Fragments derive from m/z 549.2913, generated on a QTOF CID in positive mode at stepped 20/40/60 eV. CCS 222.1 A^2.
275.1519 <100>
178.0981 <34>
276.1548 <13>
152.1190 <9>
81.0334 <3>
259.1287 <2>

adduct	[2M+H]+
neutral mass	274.1430
formula	C14H18N4O2
precursor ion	C28H37N8O4+
groups	urea, furan, imidazole
smiles	O=C(NCc1ccoc1)NCC1CCn2ccnc2C1
